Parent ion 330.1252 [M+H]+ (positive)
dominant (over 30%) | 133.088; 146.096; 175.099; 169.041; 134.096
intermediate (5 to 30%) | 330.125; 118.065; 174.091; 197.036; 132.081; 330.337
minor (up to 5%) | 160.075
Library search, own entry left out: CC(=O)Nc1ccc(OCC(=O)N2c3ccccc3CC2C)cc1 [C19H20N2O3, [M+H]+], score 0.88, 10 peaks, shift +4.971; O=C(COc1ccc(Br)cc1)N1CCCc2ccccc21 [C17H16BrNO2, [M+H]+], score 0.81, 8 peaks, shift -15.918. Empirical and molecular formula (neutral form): C19H20ClNO2. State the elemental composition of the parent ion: C19H21ClNO2+. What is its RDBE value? 10. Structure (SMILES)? Cc1cc(OCC(=O)N2c3ccccc3CC2C)cc(C)c1Cl. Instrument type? Orbitrap ID-X. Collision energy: NCE 30.
